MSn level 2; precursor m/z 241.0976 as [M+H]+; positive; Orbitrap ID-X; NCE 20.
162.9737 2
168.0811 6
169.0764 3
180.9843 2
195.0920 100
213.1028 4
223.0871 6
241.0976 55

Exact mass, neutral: 240.0899. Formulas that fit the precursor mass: C14H12N2O2 (+1.9 ppm), C9H15F3N2S (-2.0 ppm), C8H18Cl2N4 (-2.2 ppm); 8 CHNOPSFCl formulas within 5 ppm. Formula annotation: C14H12N2O2. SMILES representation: Nc1ccc(C=Cc2cccc(C(=O)O)n2)cc1.
